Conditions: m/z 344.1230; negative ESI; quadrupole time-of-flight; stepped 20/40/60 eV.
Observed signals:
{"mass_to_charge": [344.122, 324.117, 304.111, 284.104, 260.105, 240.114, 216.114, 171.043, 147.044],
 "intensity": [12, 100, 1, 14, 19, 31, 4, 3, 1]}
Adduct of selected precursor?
[M-H]-
Which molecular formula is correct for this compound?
C15H18F3N3O3
Assigned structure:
O=C(CC(F)(F)F)NCC1CCCN(c2cccc(C(=O)O)n2)C1
